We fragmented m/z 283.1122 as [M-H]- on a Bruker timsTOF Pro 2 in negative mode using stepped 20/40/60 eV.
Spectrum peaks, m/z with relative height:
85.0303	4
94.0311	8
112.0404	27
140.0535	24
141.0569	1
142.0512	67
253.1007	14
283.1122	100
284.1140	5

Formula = C13H20N2O3S
Smiles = CC(C)(C)c1ncc(C(=O)NCC2(CO)COC2)s1
